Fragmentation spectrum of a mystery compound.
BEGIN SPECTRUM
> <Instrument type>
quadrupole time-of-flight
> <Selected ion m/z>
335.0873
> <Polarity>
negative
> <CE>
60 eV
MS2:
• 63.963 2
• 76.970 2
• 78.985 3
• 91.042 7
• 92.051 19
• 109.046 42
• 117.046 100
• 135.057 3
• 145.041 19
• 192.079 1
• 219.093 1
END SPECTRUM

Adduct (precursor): [M-H]-
Which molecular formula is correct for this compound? C16H17FN2O3S
Give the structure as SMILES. CS(=O)(=O)Nc1ccccc1C(=O)NCCc1ccccc1F
